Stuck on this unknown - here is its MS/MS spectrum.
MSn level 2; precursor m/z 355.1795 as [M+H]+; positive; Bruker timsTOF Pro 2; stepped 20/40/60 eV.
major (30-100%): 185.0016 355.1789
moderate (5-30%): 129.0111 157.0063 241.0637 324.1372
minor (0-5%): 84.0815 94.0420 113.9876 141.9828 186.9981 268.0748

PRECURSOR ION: C18H28ClN2O3+
FRAGMENTS: 324.1372 C17H23ClNO3+; 241.0637 C12H14ClO3+; 185.0016 C8H6ClO3+
FORMULA: C18H27ClN2O3
SMILES: CNC1CCCN(C(=O)c2cc(Cl)c(OCC(C)C)c(OC)c2)C1
